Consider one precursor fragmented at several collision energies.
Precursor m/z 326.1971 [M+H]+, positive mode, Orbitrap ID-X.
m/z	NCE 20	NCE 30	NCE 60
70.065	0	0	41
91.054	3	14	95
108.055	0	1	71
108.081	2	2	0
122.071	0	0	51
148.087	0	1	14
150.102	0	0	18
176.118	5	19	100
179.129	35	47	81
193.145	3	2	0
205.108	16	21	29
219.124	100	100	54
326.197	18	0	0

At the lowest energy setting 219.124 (C11H15N4O+) is the base peak; at the highest, 176.118 (C10H14N3+) is.
Fragments	219.124 C11H15N4O+; 205.108 C10H13N4O+; 179.129 C9H15N4+; 176.118 C10H14N3+; 150.102 C8H12N3+; 148.087 C8H10N3+; 122.071 C6H8N3+; 108.055 C5H6N3+
Formula	C18H23N5O
Smiles	N(Cc1ccccc1)C(=O)NCC1CCN(c2ncccn2)CC1
